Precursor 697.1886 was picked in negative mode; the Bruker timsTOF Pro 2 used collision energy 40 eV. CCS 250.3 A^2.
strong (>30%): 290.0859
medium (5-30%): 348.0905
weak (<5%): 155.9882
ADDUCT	[2M-H]-
FORMULA	C17H19NO5S
SMILES	Cc1cc(C)cc(N(C)S(=O)(=O)c2ccc(OCC(=O)O)cc2)c1
